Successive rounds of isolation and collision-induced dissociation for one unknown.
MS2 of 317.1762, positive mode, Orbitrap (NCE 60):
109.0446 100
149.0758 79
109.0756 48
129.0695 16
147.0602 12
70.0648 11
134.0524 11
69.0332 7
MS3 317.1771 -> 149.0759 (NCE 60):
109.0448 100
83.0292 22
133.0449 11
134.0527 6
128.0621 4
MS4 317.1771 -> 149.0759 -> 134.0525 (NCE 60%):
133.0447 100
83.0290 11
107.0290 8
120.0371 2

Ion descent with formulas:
C17H22FN4O+ -(C7H12N4O)-> C10H10F+ -(CH3)-> C9H7F+
- Name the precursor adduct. [M+H]+
- MolecularFormula: C17H21FN4O
- Report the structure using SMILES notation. Cn1cc(CCNC(=O)N2CCCC2c2ccc(F)cc2)cn1
- State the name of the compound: 2-(4-fluorophenyl)-N-[2-(1-methyl-1H-pyrazol-4-yl)ethyl]pyrrolidine-1-carboxamide
